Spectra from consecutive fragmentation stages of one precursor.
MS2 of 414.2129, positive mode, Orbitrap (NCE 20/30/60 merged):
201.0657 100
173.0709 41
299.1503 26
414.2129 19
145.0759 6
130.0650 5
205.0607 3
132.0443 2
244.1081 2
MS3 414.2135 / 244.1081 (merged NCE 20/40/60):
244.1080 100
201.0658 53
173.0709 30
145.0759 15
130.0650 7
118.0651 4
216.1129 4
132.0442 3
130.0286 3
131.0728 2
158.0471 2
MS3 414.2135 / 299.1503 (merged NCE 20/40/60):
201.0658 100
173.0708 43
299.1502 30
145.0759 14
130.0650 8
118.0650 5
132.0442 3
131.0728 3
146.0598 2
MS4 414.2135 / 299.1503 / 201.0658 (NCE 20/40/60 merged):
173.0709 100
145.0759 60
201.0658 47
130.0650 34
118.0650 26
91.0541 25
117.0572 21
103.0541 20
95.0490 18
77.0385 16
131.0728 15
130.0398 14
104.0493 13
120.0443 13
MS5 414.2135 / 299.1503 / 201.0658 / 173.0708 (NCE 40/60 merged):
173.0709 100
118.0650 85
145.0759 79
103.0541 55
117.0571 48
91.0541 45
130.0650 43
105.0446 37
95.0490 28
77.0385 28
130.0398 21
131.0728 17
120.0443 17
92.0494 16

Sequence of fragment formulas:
C21H28N5O4+, minus C8H14N2O2 gives C13H14N3O2+
C21H28N5O4+, minus C5H9NO2 gives C16H19N4O2+, minus C5H10N2 gives C11H9N2O2+, minus CO gives C10H9N2O+
What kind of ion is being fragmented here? [M+H]+. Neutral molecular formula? C21H27N5O4. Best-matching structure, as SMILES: Cc1c[nH]c(=O)n1-c1ccc(C(=O)N2CCN(CC(=O)N3CCOCC3)CC2)cc1.
